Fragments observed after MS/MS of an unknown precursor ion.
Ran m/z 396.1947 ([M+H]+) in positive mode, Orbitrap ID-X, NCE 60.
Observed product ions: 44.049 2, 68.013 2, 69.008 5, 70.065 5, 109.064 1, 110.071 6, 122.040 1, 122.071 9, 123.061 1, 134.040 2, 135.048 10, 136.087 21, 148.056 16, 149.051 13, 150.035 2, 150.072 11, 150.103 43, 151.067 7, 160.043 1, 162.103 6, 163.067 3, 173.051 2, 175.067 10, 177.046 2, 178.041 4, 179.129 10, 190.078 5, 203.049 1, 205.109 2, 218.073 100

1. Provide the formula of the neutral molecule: C20H22FN7O
2. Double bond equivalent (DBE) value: 13
3. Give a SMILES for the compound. Cc1cc(NC(=O)N2CCCC(c3ccnc(N)n3)C2)nn1-c1cccc(F)c1
